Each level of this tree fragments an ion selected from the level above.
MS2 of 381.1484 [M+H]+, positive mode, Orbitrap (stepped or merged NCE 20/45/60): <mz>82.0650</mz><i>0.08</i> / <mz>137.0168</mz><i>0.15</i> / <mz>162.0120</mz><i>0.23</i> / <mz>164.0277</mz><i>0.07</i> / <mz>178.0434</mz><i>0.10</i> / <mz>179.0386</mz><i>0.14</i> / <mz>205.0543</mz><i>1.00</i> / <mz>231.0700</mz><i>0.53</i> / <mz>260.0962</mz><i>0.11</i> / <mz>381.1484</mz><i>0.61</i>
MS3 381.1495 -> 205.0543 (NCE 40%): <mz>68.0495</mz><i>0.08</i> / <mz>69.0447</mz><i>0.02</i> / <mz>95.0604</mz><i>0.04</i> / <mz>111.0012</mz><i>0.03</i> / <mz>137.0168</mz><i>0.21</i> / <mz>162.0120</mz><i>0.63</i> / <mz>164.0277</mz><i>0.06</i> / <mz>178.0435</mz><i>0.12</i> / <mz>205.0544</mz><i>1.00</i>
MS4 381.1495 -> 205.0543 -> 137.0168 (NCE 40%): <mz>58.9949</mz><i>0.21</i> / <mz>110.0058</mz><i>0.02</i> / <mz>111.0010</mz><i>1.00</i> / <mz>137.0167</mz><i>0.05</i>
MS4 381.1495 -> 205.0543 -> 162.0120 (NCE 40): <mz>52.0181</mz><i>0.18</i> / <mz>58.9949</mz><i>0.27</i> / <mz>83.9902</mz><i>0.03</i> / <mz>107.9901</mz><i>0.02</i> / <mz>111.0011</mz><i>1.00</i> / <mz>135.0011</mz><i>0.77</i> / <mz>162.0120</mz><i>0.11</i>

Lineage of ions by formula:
C19H21N6OS+ -(C10H12N2O)-> C9H9N4S+ -(C2H5N)-> C7H4N3S+
formula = C19H20N6OS
smiles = O=C(CN1CCN(c2ccnc(-c3nccs3)n2)CC1)Nc1ccccc1
